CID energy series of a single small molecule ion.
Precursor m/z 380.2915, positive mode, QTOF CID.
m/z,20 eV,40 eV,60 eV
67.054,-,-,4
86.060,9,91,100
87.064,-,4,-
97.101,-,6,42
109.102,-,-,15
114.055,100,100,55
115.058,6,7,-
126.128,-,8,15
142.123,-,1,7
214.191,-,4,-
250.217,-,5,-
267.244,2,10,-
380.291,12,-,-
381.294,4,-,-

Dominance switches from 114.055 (C5H8NO2+) to 86.060 (C4H8NO+) across the collision energy range.
{"adduct": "[M+H]+", "formula": "C21H37N3O3", "smiles": "CC(=O)N(C)CC(=O)NCC1CCC(CNC(=O)C2CCC(C)CC2)CC1"}
